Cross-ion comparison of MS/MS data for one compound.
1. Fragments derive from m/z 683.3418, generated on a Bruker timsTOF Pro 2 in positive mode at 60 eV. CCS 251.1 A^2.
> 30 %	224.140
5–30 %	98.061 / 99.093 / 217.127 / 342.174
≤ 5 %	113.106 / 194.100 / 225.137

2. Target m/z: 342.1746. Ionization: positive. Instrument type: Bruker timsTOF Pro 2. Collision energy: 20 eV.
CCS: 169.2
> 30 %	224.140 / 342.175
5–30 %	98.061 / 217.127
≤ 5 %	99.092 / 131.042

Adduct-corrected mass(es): 341.1673 from 683.3418 as [2M+H]+; 341.1673 from 342.1746 as [M+H]+.
- Candidate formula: C15H21F2N5O2
- Fragment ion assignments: from the [2M+H]+ precursor, 342.174 C15H22F2N5O2+, 224.140 C11H18N3O2+, 99.093 C5H11N2+, 98.061 C5H8NO+
- Resolved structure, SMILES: CN1C(=O)CCC1C(=O)N1CCN(Cc2nccn2C(F)F)CC1
- Identify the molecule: 5-(4-{[1-(difluoromethyl)-1H-imidazol-2-yl]methyl}piperazine-1-carbonyl)-1-methylpyrrolidin-2-one
